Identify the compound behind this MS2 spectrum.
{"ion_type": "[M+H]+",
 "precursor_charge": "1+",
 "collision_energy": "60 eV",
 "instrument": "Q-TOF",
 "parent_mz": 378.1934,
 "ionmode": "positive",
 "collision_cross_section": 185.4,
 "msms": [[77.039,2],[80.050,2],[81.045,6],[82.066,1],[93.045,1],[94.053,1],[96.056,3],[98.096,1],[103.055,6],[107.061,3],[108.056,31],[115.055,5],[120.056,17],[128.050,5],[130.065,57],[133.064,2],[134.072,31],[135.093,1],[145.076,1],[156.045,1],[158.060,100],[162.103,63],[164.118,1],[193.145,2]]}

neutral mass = 377.1852
precursor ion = C21H24N5O2+
fragments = 162.103 C9H12N3+, 158.060 C10H8NO+, 134.072 C7H8N3+, 130.065 C9H8N+, 108.056 C5H6N3+
formula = C21H23N5O2
rdbe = 13
groups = amide; benzene ring; pyridine; piperidine
smiles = CN(C(=O)Cc1cc2ccccc2[nH]c1=O)C1CCCN(c2cccnn2)C1
